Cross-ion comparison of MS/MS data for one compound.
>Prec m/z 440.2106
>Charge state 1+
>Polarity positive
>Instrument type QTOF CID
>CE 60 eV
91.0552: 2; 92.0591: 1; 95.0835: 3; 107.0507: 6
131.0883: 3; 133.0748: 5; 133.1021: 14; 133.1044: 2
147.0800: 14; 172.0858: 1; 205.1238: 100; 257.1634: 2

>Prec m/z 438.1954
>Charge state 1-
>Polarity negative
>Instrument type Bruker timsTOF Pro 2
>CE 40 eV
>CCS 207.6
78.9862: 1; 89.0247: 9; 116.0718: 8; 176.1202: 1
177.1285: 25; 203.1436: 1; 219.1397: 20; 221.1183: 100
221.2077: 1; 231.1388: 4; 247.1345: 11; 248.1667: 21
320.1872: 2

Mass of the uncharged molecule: 439.2033 from 440.2106 as [M+H]+, 439.2027 from 438.1954 as [M-H]-.
formula	C22H33NO6S
fragments	from the [M+H]+ precursor, 205.1238 C13H17O2+, 147.0800 C10H11O+, 133.1021 C10H13+, 107.0507 C7H7O+
smiles	C(C)(C)c1cc(C(=O)OC(C)C(=O)N(CC)C2CCS(=O)(=O)C2)c(O)c(C(C)C)c1
